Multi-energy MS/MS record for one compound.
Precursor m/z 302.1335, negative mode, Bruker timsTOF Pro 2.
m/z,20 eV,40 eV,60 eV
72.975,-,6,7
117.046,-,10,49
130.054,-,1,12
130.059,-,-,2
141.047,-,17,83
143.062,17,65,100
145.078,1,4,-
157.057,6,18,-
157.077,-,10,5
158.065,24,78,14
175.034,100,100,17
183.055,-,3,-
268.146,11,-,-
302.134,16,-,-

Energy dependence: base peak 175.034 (C9H7N2S-) at low CE -> 143.062 (C9H7N2-) at high CE.
Q: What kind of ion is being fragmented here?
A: [M-H]-
Q: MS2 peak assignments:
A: 175.034 C9H7N2S-; 158.065 C7H12NOS-; 157.057 C7H11NOS-; 143.062 C9H7N2-; 130.054 C8H6N2-; 117.046 C7H5N2-
Q: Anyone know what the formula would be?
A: C16H21N3OS
Q: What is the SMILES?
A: CC(SCC(=O)NC1CCCC1)c1nc2ccccc2[nH]1
Q: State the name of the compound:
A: 2-{[1-(1H-1,3-benzodiazol-2-yl)ethyl]sulfanyl}-N-cyclopentylacetamide
